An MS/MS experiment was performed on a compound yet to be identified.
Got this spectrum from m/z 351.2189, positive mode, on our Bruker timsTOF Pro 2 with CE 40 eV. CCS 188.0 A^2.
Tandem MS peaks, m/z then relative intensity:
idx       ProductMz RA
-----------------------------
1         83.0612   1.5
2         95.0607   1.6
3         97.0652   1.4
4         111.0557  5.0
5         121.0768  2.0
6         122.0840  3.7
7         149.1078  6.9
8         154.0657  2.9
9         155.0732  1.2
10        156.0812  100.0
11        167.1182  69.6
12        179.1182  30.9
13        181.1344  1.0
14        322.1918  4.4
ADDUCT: [M+H]+
NEUTRAL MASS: 350.2107
FORMULA: C21H26N4O
SMILES: C1COC(c2nccn2C)C(CNCc2cc(C)c3ncccc3c2)C1
